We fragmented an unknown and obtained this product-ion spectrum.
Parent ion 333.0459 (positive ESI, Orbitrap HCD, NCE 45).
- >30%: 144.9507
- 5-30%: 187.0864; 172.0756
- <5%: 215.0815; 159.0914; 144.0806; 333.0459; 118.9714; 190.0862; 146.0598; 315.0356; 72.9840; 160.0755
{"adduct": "[M+H]+", "formula": "C16H13ClN2O2S", "groups": "amide, benzene ring, thiophene, aryl chloride", "smiles": "Cc1coc(-c2cc(NC(=O)c3ccc(Cl)s3)ccc2C)n1"}
